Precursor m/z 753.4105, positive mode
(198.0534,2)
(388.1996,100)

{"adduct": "[2M+Na]+", "neutral_mass": "365.2103", "formula": "C22H27N3O2", "fragments": "388.1996 C22H27N3NaO2+", "rdbe": "11", "smiles": "Cc1cccc(N2CCN(C(=O)CNC(=O)Cc3ccccc3)CC2)c1C", "instrument": "Bruker timsTOF Pro 2", "collision_energy": "60 eV", "ccs": "288.2"}
